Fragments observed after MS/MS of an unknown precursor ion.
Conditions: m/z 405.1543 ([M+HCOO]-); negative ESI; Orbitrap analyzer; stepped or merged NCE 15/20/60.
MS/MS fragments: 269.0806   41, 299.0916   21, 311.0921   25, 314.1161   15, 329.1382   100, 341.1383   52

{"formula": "C20H24O6", "class": "Phenylpropanoids and polyketides > 2-arylbenzofuran flavonoids", "name": "Dihydrodehydrodiconiferyl alcohol", "smiles": "C(O)C1c2cc(CCCO)cc(OC)c2OC1c1ccc(O)c(OC)c1"}
